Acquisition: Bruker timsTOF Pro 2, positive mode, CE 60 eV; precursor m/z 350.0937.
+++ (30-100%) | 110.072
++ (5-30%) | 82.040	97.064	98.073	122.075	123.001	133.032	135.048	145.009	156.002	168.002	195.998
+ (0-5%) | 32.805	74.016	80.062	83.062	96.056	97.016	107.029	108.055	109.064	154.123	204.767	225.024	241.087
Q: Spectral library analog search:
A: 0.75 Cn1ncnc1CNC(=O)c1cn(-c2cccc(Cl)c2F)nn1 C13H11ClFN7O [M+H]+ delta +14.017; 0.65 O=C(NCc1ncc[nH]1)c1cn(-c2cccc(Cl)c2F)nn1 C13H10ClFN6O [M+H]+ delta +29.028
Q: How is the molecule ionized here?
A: [M+H]+
Q: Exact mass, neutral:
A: 349.0854
Q: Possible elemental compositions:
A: C13H17ClF5NO2 (-1.1 ppm), C14H13ClFN7O (+2.9 ppm), C11H17ClFN7OS (-6.8 ppm), C12H15N9S2 (-7.9 ppm); 101 CHNOPSFCl formulas within 10 ppm
Q: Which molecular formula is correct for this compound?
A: C14H13ClFN7O
Q: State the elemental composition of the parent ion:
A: C14H14ClFN7O+
Q: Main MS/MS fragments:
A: 98.073 C4H8N3+, 82.040 C3H4N3+
Q: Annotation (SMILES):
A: Cn1ncnc1CCNC(=O)c1cn(-c2cccc(Cl)c2F)nn1
